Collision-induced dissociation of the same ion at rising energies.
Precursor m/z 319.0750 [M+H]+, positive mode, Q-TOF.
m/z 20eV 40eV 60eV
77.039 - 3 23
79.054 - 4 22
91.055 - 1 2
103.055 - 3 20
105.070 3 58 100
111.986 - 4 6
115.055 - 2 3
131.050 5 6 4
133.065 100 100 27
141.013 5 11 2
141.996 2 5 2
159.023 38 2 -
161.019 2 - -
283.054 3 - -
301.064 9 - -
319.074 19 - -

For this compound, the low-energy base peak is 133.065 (C9H9O+) and the high-energy base peak is 105.070 (C8H9+).
Fragments	159.023 C5H7N2O2S+; 141.013 C5H5N2OS+; 133.065 C9H9O+; 105.070 C8H9+; 103.055 C8H7+; 79.054 C6H7+; 77.039 C6H5+
Formula	C15H14N2O4S
Smiles	O=C(O)c1csc(CNC(=O)C2CCOc3ccccc32)n1
